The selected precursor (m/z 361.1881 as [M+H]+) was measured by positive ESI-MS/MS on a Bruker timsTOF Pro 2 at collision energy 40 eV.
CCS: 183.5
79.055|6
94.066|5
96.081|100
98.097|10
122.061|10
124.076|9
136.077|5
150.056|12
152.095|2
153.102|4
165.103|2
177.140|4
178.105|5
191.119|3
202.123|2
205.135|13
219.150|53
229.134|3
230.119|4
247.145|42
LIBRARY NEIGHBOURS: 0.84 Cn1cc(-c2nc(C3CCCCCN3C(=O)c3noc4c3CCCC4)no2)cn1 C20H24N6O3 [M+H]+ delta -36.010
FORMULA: C18H24N4O4
FRAGMENTS: 247.145 C14H19N2O2+, 219.150 C13H19N2O+, 205.135 C12H17N2O+, 150.056 C8H8NO2+, 124.076 C7H10NO+, 122.061 C7H8NO+, 98.097 C6H12N+, 96.081 C6H10N+
SMILES: C1CCC(c2noc(COC)n2)N(C(=O)c2noc3c2CCCC3)CC1
